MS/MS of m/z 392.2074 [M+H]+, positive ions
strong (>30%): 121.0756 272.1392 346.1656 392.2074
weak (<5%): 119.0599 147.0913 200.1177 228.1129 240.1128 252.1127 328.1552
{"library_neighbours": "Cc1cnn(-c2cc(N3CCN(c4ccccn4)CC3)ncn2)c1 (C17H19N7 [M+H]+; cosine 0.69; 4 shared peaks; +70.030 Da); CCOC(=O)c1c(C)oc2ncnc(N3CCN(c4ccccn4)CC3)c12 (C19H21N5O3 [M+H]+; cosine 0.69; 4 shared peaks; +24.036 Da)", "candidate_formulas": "C12H31FN5O6P (+1.3 ppm), C22H25N5O2 (-1.8 ppm), C16H31Cl2N7 (-4.3 ppm); 35 CHNOPSFCl formulas within 5 ppm", "formula": "C22H25N5O2", "precursor_ion": "C22H26N5O2+", "rdbe": "13", "smiles": "C(=O)(OCC)c1nc2cc(C)c(C)cc2nc1N1CCN(c2ccccn2)CC1", "name": "ETHYL 6,7-DIMETHYL-3-[4-(PYRIDIN-2-YL)PIPERAZIN-1-YL]QUINOXALINE-2-CARBOXYLATE", "instrument": "Orbitrap ID-X", "collision_energy": "NCE 20%"}
